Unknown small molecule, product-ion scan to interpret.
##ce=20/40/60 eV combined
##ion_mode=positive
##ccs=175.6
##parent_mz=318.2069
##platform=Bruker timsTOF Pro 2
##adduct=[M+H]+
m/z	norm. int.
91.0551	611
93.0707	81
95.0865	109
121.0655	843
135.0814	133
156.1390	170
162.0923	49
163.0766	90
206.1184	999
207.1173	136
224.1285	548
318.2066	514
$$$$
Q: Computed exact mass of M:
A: 317.1991
Q: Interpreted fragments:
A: 224.1285 C12H18NO3+; 206.1184 C12H16NO2+; 163.0766 C10H11O2+; 156.1390 C9H18NO+; 135.0814 C9H11O+; 121.0655 C8H9O+; 95.0865 C7H11+; 91.0551 C7H7+
Q: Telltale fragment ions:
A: 91.0551 = benzyl/tropylium
Q: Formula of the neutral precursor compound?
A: C19H27NO3
Q: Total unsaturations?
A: 7
Q: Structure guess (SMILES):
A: COc1ccccc1CCC(=O)N1CCOCC12CCCCC2
